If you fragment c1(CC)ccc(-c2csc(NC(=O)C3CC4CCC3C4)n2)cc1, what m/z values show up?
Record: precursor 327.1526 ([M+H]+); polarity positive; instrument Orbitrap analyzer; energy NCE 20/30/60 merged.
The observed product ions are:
67.0540 50
95.0853 513
135.0261 76
146.0962 21
176.0402 30
177.0480 56
178.0684 20
205.0792 999
327.1523 518
